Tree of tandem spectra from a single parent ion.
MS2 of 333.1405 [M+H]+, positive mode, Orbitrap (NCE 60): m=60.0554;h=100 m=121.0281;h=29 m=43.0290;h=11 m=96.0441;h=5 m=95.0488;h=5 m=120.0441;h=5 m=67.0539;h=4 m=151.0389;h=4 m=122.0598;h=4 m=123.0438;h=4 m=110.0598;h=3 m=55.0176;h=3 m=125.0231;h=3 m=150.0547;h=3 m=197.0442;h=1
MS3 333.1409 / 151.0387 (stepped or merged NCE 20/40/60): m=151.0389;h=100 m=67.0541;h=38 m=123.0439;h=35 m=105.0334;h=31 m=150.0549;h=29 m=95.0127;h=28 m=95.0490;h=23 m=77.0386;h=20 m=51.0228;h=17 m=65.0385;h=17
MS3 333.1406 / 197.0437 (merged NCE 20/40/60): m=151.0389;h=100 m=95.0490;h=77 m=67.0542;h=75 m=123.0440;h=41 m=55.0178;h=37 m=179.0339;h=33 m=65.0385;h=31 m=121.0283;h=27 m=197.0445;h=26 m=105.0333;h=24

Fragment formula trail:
C12H21N4O7+, minus C3H12N4O2 gives C9H9O5+
Q: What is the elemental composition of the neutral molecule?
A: C12H20N4O7
Q: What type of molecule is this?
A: Organic acids and derivatives > Carboxylic acids and derivatives > Carboxylic acid derivatives
Q: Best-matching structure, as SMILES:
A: CC(=O)NC1C(N=C(N)N)C=C(C(=O)O)OC1C(O)C(O)CO
Q: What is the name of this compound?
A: Zanamivir
